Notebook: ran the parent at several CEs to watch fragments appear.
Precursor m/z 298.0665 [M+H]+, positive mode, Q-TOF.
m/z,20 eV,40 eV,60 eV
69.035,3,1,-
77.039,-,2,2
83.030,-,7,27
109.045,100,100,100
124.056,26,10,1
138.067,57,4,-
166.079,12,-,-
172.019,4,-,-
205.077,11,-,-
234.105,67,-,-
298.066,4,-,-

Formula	C12H12FN3O3S
Name	N-(5-cyclopropyl-1,2,4-oxadiazol-3-yl)-1-(2-fluorophenyl)methanesulfonamide
Smiles	O=S(=O)(Cc1ccccc1F)Nc1noc(C2CC2)n1
